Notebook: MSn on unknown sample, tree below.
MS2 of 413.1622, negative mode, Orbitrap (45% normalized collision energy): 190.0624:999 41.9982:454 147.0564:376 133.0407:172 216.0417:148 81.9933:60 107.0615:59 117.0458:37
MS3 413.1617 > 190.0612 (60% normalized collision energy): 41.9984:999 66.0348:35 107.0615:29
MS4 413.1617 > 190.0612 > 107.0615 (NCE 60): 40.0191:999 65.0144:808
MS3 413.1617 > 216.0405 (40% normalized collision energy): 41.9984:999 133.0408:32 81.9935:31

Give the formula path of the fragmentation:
C24H21N4O3- -(C15H13NO)-> C9H8N3O2- -(C3HNO2)-> C6H7N2-
C24H21N4O3- -(C14H15N)-> C10H6N3O3-
1. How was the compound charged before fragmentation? [M-H]-
2. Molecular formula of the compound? C24H22N4O3
3. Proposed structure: Cc1ccc(-c2cccc(CNC(=O)Nc3cccc(N4C(=O)CNC4=O)c3)c2)cc1
